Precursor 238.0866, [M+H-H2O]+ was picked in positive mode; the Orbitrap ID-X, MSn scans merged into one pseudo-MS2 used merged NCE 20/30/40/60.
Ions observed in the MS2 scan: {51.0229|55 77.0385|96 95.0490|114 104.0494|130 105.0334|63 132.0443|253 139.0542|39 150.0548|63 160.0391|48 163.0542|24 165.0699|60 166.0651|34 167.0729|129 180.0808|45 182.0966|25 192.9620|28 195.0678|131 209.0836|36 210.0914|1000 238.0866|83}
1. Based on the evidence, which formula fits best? C15H13NO3
2. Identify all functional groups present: carboxylic acid; ketone; aniline nitrogen; benzene ring
3. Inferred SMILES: Nc1c(CC(=O)O)cccc1C(=O)c1ccccc1
4. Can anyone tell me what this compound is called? Amfenac
